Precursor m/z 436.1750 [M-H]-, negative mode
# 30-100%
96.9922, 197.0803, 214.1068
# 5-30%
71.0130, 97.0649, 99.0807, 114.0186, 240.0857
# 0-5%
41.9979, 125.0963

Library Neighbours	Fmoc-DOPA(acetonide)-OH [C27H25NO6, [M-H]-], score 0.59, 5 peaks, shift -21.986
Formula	C25H27NO6
Class	Organic acids and derivatives > Carboxylic acids and derivatives > Amino acids, peptides, and analogues
Groups	carboxylic acid; ester; carbamate; benzene ring
Smiles	O=C(CC(NC(=O)OCC1c2ccccc2-c2ccccc21)C(=O)O)OC1CCCCC1
Name	Fmoc-Asp(OcHex)-OH
Instrument	Orbitrap ID-X
Collision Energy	stepped or merged NCE 15/20/60
